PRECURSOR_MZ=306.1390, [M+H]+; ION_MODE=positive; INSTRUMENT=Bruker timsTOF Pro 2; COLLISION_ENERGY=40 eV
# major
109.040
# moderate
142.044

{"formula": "C14H19N5OS", "smiles": "Cc1c(C(=O)Nc2nnc(C3CC3)s2)cnn1C(C)(C)C", "name": "1-tert-butyl-N-(5-cyclopropyl-1,3,4-thiadiazol-2-yl)-5-methyl-1H-pyrazole-4-carboxamide"}
